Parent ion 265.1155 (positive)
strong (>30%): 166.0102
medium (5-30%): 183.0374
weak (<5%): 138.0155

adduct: [M+H]+
formula: C14H14F2N2O
smiles: CC1(C)CCCN1C(=O)c1c(F)cc(C#N)cc1F
instrument: Bruker timsTOF Pro 2
collision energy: 40 eV
ccs: 156.6
